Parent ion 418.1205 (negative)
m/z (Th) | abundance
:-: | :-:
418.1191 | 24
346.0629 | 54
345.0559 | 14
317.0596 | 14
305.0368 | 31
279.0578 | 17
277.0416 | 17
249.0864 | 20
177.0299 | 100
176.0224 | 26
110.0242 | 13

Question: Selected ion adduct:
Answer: [M-H]-
Question: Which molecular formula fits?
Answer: C20H19F2N3O5
Question: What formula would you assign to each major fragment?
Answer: 249.0864 C12H13N2O4-; 177.0299 C8H5N2O3-; 176.0224 C8H4N2O3-; 110.0242 C5H4NO2-
Question: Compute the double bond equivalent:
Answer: 12
Question: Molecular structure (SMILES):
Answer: CC1CCOC2Cn3cc(C(=O)NCc4ccc(F)cc4F)c(=O)c(O)c3C(=O)N12
Question: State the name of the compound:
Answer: Dolutegravir
Question: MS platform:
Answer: Orbitrap ID-X
Question: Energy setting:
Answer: 45% (normalized)
